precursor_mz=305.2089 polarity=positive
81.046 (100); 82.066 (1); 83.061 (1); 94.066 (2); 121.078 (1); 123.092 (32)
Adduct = [M+H]+
Formula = C15H24N6O
Groups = methoxy, tertiary amine, pyrrolidine, pyrazole
Smiles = C1(OC)CN(Cc2ccnn2C(C)C)CC1c1cn(C)nn1
Name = 4-[(3S,4S)-4-methoxy-1-{[1-(propan-2-yl)-1H-pyrazol-5-yl]methyl}pyrrolidin-3-yl]-1-methyl-1H-1,2,3-triazole
Instrument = Bruker timsTOF Pro 2
Collision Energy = 40 eV
Ccs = 172.9
